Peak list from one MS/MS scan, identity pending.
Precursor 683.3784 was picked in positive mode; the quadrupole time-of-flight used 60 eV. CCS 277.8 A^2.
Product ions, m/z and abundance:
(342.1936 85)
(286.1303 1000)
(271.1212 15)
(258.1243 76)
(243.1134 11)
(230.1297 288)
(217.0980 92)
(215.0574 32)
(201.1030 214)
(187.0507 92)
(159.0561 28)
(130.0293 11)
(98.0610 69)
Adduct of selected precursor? [2M+H]+
Write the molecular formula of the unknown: C18H23N5O2
Predicted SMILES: CC(C)(C)n1cc(C(=O)Nc2ccc(C(=O)N3CCCC3)cc2)nn1
